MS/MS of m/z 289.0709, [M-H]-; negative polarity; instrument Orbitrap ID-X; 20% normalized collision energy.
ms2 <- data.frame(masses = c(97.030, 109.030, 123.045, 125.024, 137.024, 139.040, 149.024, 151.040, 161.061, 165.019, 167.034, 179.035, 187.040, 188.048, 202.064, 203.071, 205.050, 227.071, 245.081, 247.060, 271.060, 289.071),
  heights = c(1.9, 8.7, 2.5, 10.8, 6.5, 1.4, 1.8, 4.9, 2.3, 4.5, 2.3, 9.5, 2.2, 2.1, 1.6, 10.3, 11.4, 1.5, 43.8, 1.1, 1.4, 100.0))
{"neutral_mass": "290.0790", "formula": "C15H14O6", "class": "Flavonoids / Flavans", "np_class": "Shikimates and Phenylpropanoids; Flavonoids; Flavan-3-ols", "smiles": "Oc1cc(O)c2c(c1)OC(c1ccc(O)c(O)c1)C(O)C2", "reported_from": "Camellia sinensis, Vitis vinifera, among others"}
